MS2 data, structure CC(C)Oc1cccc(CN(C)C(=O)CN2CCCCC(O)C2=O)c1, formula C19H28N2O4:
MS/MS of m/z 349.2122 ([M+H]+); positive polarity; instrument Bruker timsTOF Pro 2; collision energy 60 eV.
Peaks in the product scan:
67.0543 17 C5H7+
69.0702 5 C5H9+
70.0654 27 C4H8N+
77.0387 26 C6H5+
79.0545 17 C6H7+
82.0654 6 C5H8N+
85.0649 51 C5H9O+
86.0967 5 C5H12N+
91.0542 8 C7H7+
94.0655 6 C6H8N+
96.0811 10 C6H10N+
97.0652 21 C6H9O+
107.0495 75 C7H7O+
110.0967 7 C7H12N+
114.0919 100 C6H12NO+
115.0549 11 C9H7+
117.0703 47 C9H9+
128.1074 7 C7H14NO+
142.0871 9 C7H12NO2+
149.0973 4 C10H13O+
Ion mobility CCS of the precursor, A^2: 184.8
